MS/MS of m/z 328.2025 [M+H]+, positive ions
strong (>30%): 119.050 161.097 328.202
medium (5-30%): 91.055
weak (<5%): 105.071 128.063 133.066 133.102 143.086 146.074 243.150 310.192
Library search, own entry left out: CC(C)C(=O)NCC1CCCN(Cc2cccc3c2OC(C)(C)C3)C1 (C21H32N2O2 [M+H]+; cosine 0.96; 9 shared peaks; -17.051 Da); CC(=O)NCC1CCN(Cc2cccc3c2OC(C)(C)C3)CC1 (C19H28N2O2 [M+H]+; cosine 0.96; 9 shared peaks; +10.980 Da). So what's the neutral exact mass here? 327.1947. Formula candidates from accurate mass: C11H27ClFN7O (+0.8 ppm), C10H27FN7O2P (+1.3 ppm), C19H25N3O2 (+1.7 ppm); 27 CHNOPSFCl formulas within 10 ppm. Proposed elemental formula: C19H25N3O2. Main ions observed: 161.097 C11H13O+; 119.050 C8H7O+; 91.055 C7H7+. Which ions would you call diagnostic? 91.055 = benzyl/tropylium. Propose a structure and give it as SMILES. Cn1ccnc1C1OCCC1NCc1cccc2c1OC(C)(C)C2. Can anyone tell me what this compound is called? (2S,3S)-N-[(2,2-dimethyl-2,3-dihydro-1-benzofuran-7-yl)methyl]-2-(1-methyl-1H-imidazol-2-yl)oxolan-3-amine. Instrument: Bruker timsTOF Pro 2. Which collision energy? 20/40/60 eV combined. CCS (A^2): 176.3.
